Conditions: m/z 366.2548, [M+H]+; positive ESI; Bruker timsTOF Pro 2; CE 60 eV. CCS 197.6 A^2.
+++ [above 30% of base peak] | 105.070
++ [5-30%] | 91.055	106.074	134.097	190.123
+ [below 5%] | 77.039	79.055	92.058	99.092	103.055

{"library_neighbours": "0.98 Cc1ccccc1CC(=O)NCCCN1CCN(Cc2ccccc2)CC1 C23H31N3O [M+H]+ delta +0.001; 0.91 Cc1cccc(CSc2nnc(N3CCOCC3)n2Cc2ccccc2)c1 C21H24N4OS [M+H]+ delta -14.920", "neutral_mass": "365.2467", "formula": "C23H31N3O", "groups": "amide; tertiary amine; benzene ring; piperazine", "smiles": "Cc1ccc(CC(=O)NCCCN2CCN(Cc3ccccc3)CC2)cc1"}
